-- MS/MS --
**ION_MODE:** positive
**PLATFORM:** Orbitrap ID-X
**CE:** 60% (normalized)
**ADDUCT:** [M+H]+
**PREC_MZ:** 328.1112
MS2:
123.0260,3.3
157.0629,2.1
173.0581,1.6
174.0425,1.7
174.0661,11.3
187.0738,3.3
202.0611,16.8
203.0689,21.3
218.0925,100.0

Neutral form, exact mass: 327.1041
What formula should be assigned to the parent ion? C17H18N3O2S+
Which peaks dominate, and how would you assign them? 218.0925 C11H12N3O2+; 203.0689 C10H9N3O2+; 202.0611 C10H8N3O2+
m/z 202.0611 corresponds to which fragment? C10H8N3O2+
The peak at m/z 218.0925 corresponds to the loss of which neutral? C6H6S
Molecular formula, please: C17H17N3O2S
Rings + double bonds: 11
Q: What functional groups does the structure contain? methoxy, aniline nitrogen, benzene ring, thiophene, pyrimidine
Can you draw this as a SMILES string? c1csc2c1CN(c1ncnc3cc(OC)c(OC)cc13)CC2
